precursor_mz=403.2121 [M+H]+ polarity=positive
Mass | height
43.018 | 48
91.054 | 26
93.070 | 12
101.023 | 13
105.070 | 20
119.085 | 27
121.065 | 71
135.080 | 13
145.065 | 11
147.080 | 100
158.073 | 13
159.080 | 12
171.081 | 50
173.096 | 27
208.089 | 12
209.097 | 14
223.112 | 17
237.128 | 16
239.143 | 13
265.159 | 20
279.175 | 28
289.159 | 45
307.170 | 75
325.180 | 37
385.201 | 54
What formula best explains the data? C23H30O6. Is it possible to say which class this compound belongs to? Pregnane steroids. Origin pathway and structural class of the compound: Terpenoids; Steroids; Pregnane steroids. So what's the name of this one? prednisolone acetate. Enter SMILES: CC12C=CC(=O)C=C1CCC1C2C(O)CC2(C)C1CCC2(O)C(=O)COC(C)=O. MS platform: Orbitrap ID-X. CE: stepped or merged NCE 15/20/60.
